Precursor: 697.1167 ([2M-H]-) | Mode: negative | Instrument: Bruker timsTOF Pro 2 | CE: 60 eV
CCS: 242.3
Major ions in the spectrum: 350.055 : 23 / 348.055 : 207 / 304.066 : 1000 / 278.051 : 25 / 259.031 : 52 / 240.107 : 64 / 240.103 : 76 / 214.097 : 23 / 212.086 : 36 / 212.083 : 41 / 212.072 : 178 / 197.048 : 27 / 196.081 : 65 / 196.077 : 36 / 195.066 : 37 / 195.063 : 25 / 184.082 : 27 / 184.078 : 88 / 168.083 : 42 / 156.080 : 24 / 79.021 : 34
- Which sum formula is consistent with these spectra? C16H15NO6S
- Structure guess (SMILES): Cc1cccc(NS(=O)(=O)c2cccc3c2OCCO3)c1C(=O)O
- So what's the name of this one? 2-(2,3-dihydro-1,4-benzodioxine-5-sulfonamido)-6-methylbenzoic acid
